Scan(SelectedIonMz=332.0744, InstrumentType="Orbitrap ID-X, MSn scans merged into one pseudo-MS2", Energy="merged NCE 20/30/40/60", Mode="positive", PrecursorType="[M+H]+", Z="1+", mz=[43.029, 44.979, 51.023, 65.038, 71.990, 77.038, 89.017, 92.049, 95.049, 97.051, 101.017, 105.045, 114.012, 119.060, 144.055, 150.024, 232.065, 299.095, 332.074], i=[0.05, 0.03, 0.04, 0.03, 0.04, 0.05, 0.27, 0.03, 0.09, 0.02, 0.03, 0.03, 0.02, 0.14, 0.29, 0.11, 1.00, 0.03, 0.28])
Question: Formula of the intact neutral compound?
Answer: C13H13N7S2
Question: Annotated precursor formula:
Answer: C13H14N7S2+
Question: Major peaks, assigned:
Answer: 232.065 C10H10N5S+, 92.049 C6H6N+, 77.038 C6H5+
Question: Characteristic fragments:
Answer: 77.038 = phenyl
Question: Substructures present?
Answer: aniline nitrogen; thioether; benzene ring
Question: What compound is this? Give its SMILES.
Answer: c1(CSc2nnc(C)s2)nc(N)nc(Nc2ccccc2)n1
